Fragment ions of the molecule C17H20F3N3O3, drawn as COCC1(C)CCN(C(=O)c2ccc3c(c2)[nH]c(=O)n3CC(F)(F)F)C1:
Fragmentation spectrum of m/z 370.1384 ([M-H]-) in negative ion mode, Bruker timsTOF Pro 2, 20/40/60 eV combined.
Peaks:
> 127.030 0.139,
> 272.140 0.156,
> 302.131 0.719,
> 330.125 0.059,
> 350.133 1.000,
> 370.138 0.634
CCS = 195.8
